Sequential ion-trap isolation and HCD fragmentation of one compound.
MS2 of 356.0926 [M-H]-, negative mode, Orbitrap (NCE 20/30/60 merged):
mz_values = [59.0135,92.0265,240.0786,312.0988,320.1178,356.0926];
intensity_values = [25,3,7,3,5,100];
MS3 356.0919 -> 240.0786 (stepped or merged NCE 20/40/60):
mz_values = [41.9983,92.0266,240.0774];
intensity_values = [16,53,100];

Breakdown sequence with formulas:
C16H20Cl2N3O2- -(C3H10Cl2)-> C13H10N3O2-
Question: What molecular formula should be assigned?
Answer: C16H21Cl2N3O2
Question: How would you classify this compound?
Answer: Organoheterocyclic compounds / Benzimidazoles
Question: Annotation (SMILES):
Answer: Cn1c(CCCC(=O)O)nc2cc(N(CCCl)CCCl)ccc21
Question: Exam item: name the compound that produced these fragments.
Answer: Bendamustine
